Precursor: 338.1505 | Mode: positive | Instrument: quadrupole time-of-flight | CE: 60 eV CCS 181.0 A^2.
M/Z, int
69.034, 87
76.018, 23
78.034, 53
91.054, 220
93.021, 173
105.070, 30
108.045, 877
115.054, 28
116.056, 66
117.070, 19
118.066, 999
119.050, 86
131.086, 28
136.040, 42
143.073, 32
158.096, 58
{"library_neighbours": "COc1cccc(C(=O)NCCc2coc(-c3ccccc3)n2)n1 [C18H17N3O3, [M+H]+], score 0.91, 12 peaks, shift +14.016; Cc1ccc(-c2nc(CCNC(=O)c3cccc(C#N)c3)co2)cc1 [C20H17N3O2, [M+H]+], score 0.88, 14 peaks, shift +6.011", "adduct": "[M+H]+", "neutral_mass": "337.1426", "formula": "C19H19N3O3", "precursor_ion": "C19H20N3O3+", "fragments": "158.096 C11H12N+, 118.066 C8H8N+, 108.045 C6H6NO+, 93.021 C5H3NO+, 91.054 C7H7+", "smiles": "c1cc(C)ccc1-c1nc(CCNC(=O)c2ccc(OC)cn2)co1"}
